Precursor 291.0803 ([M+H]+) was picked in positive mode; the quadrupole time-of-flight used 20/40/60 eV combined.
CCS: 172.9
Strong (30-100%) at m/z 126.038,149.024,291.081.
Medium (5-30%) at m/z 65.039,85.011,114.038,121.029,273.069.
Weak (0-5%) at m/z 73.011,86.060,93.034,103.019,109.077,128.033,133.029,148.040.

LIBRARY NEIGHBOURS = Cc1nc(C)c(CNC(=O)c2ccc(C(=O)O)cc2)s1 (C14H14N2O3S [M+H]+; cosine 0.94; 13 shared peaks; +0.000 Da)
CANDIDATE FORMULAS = C14H14N2O3S (+1.8 ppm), C9H21Cl2N2O2P (+4.3 ppm), C14H17ClF2S (+7.8 ppm); 55 CHNOPSFCl formulas within 10 ppm
FORMULA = C14H14N2O3S
PRECURSOR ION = C14H15N2O3S+
NEUTRAL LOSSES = H2O (water) to 273.069
SMILES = Cc1nc(C)c(CNC(=O)c2cccc(C(=O)O)c2)s1
